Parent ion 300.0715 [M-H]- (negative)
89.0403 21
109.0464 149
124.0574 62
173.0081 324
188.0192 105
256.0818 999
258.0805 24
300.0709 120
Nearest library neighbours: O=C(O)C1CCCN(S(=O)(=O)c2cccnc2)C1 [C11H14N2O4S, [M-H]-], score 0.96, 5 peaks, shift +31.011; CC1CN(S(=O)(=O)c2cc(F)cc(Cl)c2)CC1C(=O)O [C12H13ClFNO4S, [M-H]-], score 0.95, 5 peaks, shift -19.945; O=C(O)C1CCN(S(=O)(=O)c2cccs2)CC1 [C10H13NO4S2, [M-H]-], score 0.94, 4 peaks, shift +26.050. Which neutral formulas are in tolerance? C13H16FNO4S (+1.2 ppm), C9H15N7OS2 (+2.7 ppm), C8H17ClFN5O2S (+4.1 ppm), C16H15NO3S (+5.0 ppm); 44 CHNOPSFCl formulas within 10 ppm. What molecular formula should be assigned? C13H16FNO4S. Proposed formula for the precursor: C13H15FNO4S-. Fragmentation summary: 256.0818 C12H15FNO2S-; 188.0192 C7H7FNO2S-; 173.0081 C7H6FO2S-; 109.0464 C7H6F-. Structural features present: carboxylic acid, sulfonamide, benzene ring, piperidine, aryl fluoride. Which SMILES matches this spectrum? Cc1cc(F)cc(S(=O)(=O)N2CCCC(C(=O)O)C2)c1. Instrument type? Bruker timsTOF Pro 2. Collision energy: stepped 20/40/60 eV. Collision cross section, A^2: 161.6.
